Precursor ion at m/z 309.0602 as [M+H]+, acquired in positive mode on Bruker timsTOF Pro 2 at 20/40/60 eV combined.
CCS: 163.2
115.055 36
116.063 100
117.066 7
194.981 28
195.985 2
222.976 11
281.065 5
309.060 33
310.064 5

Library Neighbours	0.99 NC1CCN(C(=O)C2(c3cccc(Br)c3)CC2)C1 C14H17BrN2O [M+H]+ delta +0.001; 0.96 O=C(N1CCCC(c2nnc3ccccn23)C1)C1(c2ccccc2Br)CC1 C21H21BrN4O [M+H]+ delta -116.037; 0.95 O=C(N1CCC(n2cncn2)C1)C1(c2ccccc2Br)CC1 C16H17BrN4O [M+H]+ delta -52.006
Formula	C14H17BrN2O
Smiles	NC1CCN(C(=O)C2(c3ccc(Br)cc3)CC2)C1
